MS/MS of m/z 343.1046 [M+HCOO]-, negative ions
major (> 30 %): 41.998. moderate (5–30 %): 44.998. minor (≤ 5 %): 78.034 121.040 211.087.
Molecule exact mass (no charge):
298.1066
Which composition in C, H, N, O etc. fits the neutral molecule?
C15H14N4O3
Key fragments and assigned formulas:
211.087 C13H11N2O-; 121.040 C6H5N2O-; 41.998 CNO-
What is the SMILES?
O=C(NC(C(N)=O)c1ccccc1)c1cccc(C(N)=O)n1
Instrument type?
Orbitrap ID-X
Which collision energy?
NCE 60
